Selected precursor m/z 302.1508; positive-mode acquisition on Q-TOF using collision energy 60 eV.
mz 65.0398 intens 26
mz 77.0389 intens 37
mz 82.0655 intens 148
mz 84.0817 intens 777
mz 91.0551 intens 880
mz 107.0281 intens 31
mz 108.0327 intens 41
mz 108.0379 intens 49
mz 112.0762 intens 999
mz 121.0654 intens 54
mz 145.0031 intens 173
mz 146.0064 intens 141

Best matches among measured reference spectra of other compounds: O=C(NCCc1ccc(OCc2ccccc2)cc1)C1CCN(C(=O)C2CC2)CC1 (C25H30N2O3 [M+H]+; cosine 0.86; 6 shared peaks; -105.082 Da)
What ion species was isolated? [M+H]+
What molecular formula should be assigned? C16H19N3O3
Assign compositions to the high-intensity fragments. 145.0031 C7HN2O2+, 121.0654 C8H9O+, 112.0762 C6H10NO+, 108.0327 C5H4N2O+, 91.0551 C7H7+, 84.0817 C5H10N+, 82.0655 C5H8N+, 77.0389 C6H5+
What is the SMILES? COc1ccccc1Cc1noc(C2CCCC(=O)N2C)n1
